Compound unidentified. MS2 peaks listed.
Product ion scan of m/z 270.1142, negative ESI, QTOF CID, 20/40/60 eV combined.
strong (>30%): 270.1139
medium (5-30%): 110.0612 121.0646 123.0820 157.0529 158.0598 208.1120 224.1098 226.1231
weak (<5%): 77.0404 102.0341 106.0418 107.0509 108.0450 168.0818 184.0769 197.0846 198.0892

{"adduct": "[M-H]-", "precursor_ion": "C16H16NO3-", "formula": "C16H17NO3", "rdbe": "9", "groups": "carboxylic acid, amide, benzene ring", "smiles": "O=C(O)C12CC(C(=O)NC3(c4ccccc4)CC3)(C1)C2"}
